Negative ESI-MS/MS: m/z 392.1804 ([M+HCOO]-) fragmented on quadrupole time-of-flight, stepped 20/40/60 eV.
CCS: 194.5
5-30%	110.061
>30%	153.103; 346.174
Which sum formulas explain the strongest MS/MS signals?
346.174 C16H23F3N3O2-, 153.103 C8H13N2O-, 110.061 C6H8NO-
NEUTRAL_LOSSES:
CH2O2 (formic acid from the adduct) to 346.174
Formula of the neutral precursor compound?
C16H24F3N3O2
Identify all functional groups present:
amide; urea; pyrrolidine; trifluoromethyl
SMILES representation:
C(F)(F)(F)C(NC(=O)N1CC2CCCC2(C(N)=O)C1)C1CCCC1
